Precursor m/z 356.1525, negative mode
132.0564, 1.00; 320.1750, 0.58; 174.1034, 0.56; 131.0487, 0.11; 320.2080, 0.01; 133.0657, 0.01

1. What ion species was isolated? [M+Cl]-
2. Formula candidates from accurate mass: C12H27N5O3S (-1.1 ppm), C13H20FN9 (+1.6 ppm), C20H23N3O (-3.2 ppm), C12H25ClFN7 (-4.1 ppm); 9 CHNOPSFCl formulas within 5 ppm
3. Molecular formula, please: C20H23N3O
4. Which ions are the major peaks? 320.1750 C20H22N3O-; 174.1034 C10H12N3-; 132.0564 C7H6N3-
5. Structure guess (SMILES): C=CCc1cccc(CNc2nc3ccccc3n2CCC)c1O
6. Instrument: Orbitrap ID-X, MSn scans merged into one pseudo-MS2
7. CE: NCE 15/20/40/60 merged
